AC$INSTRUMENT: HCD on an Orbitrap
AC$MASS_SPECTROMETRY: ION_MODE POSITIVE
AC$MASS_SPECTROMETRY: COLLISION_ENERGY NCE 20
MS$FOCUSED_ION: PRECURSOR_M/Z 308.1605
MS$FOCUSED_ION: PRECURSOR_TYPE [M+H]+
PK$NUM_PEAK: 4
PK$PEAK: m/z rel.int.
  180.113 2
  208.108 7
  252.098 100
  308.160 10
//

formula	C15H21N3O4
smiles	COc1cc(N2CCN(C(=O)OC(C)(C)C)CC2=O)ccn1
